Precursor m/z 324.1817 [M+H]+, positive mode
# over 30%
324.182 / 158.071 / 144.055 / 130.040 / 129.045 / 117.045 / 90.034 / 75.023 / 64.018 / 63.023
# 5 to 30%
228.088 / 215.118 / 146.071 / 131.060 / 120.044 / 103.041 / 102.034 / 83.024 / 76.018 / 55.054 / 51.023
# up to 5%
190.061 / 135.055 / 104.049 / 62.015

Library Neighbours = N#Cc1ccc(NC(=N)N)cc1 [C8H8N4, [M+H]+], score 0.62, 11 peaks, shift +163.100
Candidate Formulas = C14H26FNO6 (0.0 ppm), C18H21N5O (-0.6 ppm), C10H25N7O3S (+1.4 ppm), C10H23ClFN9 (-1.5 ppm), C15H22FN5O2 (-4.1 ppm); 11 CHNOPSFCl formulas within 5 ppm
Formula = C18H21N5O
Groups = benzene ring
Smiles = Cc1nnc(-c2nnc(NCC3CCCCC3)c3ccccc23)o1
Name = N-(CYCLOHEXYLMETHYL)-4-(5-METHYL-1,3,4-OXADIAZOL-2-YL)PHTHALAZIN-1-AMINE
Instrument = Orbitrap ID-X, MSn scans merged into one pseudo-MS2
Collision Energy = merged NCE 20/40/45/60
